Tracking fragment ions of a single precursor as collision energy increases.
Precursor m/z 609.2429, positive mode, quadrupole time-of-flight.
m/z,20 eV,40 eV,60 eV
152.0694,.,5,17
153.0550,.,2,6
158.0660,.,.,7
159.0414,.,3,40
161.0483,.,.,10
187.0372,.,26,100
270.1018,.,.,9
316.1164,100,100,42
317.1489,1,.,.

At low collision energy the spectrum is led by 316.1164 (C15H19NNaO5+); at high energy, 187.0372 (C9H8NaO3+) takes over.
{"adduct": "[2M+Na]+", "fragments": "316.1164 C15H19NNaO5+; 187.0372 C9H8NaO3+; 159.0414 C8H8NaO2+; 152.0694 C8H10NO2+", "formula": "C15H19NO5", "smiles": "COc1ccc(C(NC(=O)C2CCCOC2)C(=O)O)cc1"}
